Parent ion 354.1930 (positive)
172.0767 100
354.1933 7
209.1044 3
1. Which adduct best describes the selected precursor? [M+H]+
2. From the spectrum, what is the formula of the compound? C19H23N5O2
3. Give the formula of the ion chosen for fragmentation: C19H24N5O2+
4. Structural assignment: CCn1cc(C(=O)N2CC(OC)C(c3cn(C)nn3)C2)c2ccccc21
5. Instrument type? Bruker timsTOF Pro 2
6. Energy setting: 20 eV
7. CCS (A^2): 186.2
